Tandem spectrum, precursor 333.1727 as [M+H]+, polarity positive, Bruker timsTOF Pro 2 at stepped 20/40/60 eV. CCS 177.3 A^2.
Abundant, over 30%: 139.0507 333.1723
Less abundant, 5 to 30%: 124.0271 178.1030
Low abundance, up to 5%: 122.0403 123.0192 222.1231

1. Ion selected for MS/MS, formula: C17H22FN4O2+
2. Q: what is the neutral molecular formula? C17H21FN4O2
3. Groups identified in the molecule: amide, methoxy, aniline nitrogen, benzene ring, piperidine, pyrazole, aryl fluoride
4. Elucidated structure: COc1c(C(=O)NC2CCCN(c3ccccc3F)C2)cnn1C
